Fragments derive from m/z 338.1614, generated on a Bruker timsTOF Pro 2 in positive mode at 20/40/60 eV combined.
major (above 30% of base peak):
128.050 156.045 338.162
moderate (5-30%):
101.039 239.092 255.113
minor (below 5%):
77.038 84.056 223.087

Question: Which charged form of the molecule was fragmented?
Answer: [M+H]+
Question: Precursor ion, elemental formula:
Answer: C18H20N5O2+
Question: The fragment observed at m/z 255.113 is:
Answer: C15H15N2O2+
Question: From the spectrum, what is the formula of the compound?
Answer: C18H19N5O2
Question: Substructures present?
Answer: amide; methoxy; benzene ring; pyridine; pyrrolidine
Question: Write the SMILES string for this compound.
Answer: COC1CC(c2nncn2C)N(C(=O)c2cncc3ccccc23)C1
Question: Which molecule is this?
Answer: 4-[(2S,4R)-4-methoxy-2-(4-methyl-4H-1,2,4-triazol-3-yl)pyrrolidine-1-carbonyl]isoquinoline
